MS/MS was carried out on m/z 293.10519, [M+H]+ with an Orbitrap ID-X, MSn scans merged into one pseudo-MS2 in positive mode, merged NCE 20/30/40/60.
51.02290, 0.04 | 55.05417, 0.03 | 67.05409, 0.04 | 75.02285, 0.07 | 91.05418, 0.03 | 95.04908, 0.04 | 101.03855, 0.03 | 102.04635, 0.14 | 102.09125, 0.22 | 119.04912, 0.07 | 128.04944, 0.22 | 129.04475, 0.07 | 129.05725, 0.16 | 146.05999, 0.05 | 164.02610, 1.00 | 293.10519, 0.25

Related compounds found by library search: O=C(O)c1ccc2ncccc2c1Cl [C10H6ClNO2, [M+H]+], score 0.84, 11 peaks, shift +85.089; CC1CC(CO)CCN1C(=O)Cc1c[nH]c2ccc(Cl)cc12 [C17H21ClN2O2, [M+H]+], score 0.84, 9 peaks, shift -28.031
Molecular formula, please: C15H17ClN2O2
From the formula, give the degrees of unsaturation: 8
Structure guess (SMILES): O=C(Cc1c[nH]c2cc(Cl)ccc12)NCC1CCOC1
